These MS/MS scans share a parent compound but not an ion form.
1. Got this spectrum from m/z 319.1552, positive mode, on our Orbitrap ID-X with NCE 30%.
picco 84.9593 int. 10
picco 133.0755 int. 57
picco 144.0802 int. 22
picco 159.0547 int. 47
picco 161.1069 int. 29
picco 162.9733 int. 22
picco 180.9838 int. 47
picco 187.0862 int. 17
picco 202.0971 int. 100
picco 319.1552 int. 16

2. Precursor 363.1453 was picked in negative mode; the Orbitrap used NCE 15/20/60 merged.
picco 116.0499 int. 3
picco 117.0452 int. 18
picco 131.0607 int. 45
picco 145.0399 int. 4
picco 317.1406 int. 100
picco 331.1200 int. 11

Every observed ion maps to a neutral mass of 318.1479 from 319.1552 as [M+H]+; 318.1471 from 363.1453 as [M+HCOO]-.
Which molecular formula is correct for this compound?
C19H18N4O
Major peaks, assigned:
from the [M+HCOO]- precursor, 317.1406 C19H17N4O-; 131.0607 C8H7N2-; 116.0499 C8H6N-
Write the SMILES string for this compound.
O=C(NCCn1ccc2ccccc21)Nc1c[nH]c2ccccc12
